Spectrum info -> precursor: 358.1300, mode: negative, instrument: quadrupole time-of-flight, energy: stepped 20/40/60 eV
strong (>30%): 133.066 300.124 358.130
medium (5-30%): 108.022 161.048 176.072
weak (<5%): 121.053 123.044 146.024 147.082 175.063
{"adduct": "[M-H]-", "formula": "C19H21NO6", "fragments": "300.124 C17H18NO4-; 176.072 C10H10NO2-; 161.048 C9H7NO2-; 133.066 C9H9O-; 108.022 C6H4O2-", "groups": "carboxylic acid, amide, methoxy, benzene ring", "smiles": "COc1ccc(OC(C)C(=O)Nc2ccc(OCC(=O)O)cc2C)cc1", "name": "2-{4-[2-(4-methoxyphenoxy)propanamido]-3-methylphenoxy}acetic acid"}
